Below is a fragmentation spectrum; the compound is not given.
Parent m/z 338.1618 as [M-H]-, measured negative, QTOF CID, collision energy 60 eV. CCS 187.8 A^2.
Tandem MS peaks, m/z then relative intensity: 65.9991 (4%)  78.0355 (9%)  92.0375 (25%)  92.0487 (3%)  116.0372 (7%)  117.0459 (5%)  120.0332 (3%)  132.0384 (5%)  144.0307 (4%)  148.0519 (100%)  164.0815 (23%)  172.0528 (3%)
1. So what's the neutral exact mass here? 339.1695
2. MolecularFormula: C18H21N5O2
3. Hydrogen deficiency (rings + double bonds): 11
4. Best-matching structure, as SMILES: CN(C)C(=O)c1ccc(NC2CC(=O)N(C)C2c2cccnc2)nc1
